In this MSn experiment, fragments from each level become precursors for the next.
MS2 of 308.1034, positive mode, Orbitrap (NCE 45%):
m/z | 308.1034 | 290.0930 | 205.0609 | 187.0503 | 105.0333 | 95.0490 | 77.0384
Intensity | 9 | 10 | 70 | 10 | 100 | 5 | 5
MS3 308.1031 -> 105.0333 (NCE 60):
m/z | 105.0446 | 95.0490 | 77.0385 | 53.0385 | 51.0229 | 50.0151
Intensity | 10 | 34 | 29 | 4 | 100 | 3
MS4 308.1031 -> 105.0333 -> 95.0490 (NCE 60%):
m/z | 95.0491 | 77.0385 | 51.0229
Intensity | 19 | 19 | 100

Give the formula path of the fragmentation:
C17H14N3O3+ -(C10H9N3O2)-> C7H5O+
- Precursor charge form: [M+H]+
- Deduce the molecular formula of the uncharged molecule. C17H13N3O3
- What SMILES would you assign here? Cc1nc(NC(=O)c2ccccc2)nc2cc3c(cc12)OCO3
